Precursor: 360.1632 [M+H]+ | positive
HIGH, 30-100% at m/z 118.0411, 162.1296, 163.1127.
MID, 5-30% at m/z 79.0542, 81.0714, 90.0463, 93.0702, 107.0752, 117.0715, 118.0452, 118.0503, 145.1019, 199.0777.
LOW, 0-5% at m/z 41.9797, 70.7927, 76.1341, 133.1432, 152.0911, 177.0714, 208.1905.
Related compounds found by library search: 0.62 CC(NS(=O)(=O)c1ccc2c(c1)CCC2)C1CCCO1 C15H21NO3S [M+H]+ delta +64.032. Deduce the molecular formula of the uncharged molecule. C20H25NO3S. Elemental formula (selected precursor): C20H26NO3S+. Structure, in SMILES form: Cc1cc2c(o1)CC(C)(C)CC2NC(=O)c1cccc(CS(C)=O)c1. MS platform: Bruker timsTOF Pro 2. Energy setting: 40 eV. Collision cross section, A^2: 203.5.
